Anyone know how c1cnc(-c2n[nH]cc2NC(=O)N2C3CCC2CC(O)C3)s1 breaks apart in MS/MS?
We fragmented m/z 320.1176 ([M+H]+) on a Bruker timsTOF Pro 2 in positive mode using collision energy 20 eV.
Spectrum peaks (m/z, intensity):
            m/z (Th)    RelativeIntensity
-----------------------------------------
            193.0185                 1000
            128.1074                  464
            320.1175                   88
            195.0151                   69
